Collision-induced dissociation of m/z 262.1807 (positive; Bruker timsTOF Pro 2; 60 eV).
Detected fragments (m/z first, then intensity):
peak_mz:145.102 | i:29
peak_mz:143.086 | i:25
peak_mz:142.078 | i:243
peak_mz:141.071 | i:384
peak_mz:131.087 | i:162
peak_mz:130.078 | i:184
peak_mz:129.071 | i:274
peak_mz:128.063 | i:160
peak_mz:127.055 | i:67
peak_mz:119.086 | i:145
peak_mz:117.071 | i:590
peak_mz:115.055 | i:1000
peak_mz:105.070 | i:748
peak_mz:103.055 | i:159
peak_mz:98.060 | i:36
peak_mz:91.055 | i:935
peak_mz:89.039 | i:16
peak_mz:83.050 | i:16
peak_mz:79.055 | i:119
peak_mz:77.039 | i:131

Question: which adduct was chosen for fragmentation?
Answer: [M+H]+
Question: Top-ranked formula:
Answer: C16H23NO2
Question: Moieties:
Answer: amide; benzene ring
Question: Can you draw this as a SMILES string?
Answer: Cc1ccccc1C1(C(=O)NC(C)C)CCOCC1
